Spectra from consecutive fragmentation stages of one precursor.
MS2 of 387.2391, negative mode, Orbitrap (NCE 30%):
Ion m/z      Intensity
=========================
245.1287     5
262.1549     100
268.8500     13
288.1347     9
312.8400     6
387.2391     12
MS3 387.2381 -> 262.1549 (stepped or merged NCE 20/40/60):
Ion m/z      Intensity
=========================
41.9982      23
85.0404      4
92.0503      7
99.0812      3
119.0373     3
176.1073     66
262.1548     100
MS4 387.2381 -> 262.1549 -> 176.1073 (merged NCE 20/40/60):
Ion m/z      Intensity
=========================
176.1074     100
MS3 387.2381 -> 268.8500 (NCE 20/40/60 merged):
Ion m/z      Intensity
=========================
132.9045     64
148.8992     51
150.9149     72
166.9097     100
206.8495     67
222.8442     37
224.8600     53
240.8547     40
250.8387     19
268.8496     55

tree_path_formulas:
C21H31N4O3- -(C7H11NO)-> C14H20N3O2- -(C3H6N2O)-> C11H14NO-
Adduct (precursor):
[M-H]-
What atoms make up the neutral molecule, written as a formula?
C21H32N4O3
Predicted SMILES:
CC(C)(C)C(=O)Nc1ccc(C(=O)NCCNC(=O)NC2CCCCC2)cc1
